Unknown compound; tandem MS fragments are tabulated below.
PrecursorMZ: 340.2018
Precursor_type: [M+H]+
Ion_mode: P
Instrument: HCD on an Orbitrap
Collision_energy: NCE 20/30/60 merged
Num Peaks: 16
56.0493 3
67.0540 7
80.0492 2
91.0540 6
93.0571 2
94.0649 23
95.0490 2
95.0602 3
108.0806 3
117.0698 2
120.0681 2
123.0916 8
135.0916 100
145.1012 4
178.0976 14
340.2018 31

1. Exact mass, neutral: 339.1947
2. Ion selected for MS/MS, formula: C20H26N3O2+
3. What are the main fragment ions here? 178.0976 C9H12N3O+; 145.1012 C11H13+; 135.0916 C8H11N2+; 123.0916 C7H11N2+; 95.0602 C5H7N2+; 94.0649 C6H8N+; 91.0540 C7H7+; 67.0540 C5H7+
4. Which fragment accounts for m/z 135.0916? C8H11N2+
5. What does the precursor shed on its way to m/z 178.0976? C11H14O
6. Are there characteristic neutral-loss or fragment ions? 91.0540 = benzyl/tropylium
7. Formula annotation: C20H25N3O2
8. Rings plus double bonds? 10
9. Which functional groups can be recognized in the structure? amide, benzene ring, pyrazole
10. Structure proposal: Cn1nc(C2CC2)cc1CNC(=O)C1CCCOC1c1ccccc1
